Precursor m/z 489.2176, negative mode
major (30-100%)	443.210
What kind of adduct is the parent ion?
[M+HCOO]-
What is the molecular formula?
C23H32N4O3S
Which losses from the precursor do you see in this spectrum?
CH2O2 (formic acid from the adduct) to 443.210
What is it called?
E3 ligase Ligand 1A
Predicted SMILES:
Cc1ncsc1-c1ccc(C(C)NC(=O)C2CC(O)CN2C(=O)C(N)C(C)(C)C)cc1
Instrument:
Orbitrap ID-X
CE:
NCE 15
